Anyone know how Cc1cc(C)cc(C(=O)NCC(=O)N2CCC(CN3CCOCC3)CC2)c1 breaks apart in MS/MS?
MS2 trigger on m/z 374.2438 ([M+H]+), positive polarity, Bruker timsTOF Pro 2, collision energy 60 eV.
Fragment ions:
77.039: 115; 79.055: 151; 96.081: 22; 98.097: 999; 103.055: 130; 105.070: 846; 133.065: 916
Ion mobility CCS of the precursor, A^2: 187.9
